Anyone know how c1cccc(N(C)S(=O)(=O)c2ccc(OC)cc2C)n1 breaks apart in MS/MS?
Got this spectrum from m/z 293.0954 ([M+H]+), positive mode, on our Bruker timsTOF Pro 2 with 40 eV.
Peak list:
77.039[18]
78.034[11]
79.042[61]
80.050[54]
91.054[44]
93.070[2]
106.042[5]
107.061[40]
108.069[42]
121.065[100]
137.060[21]
185.027[3]
CCS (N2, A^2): 161.2
